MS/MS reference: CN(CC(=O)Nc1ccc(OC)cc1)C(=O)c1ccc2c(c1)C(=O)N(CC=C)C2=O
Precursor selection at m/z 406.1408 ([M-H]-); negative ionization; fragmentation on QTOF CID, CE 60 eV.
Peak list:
106.0303 13 C6H4NO-
107.0375 23 C6H5NO-
134.0252 63 C7H4NO2-
145.0167 100 C8H3NO2-
159.0324 8 C9H5NO2-
186.0555 34 C11H8NO2-
199.0145 14 C10H3N2O3-
201.0306 84 C10H5N2O3-
Ion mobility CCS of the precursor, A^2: 207.2
